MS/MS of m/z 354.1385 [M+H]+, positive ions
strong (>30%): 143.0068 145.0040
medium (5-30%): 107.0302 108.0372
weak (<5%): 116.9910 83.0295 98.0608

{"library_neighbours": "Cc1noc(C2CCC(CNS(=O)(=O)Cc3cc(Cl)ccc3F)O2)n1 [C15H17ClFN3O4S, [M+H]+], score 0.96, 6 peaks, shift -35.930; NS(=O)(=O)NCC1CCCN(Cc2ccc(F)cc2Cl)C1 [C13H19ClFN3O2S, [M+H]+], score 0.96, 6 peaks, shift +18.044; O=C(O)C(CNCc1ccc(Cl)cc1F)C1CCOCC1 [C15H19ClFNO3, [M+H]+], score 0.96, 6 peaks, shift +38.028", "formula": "C17H21ClFN3O2", "fragments": "143.0068 C7H5ClF+; 108.0372 C7H5F+; 107.0302 C7H4F+", "groups": "amide; lactam; tertiary amine; benzene ring; pyrrolidine; aryl fluoride; aryl chloride", "smiles": "O=C1CCCC(C(=O)NC2CCN(Cc3ccc(Cl)cc3F)C2)N1", "instrument": "Bruker timsTOF Pro 2", "collision_energy": "60 eV", "ccs": "184.9"}
